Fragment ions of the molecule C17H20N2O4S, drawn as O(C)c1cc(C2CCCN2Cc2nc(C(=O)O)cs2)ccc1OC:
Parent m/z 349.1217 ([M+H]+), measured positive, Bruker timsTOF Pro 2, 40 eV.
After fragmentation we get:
strong (>30%): 151.0758 191.1073
medium (5-30%): 160.0886 111.9857 176.0837 220.1337 159.0807 145.0653
weak (<5%): 121.0654 149.0602 137.0601 141.9960 161.0602 144.0574 203.1071 91.0551 136.0524 129.0703
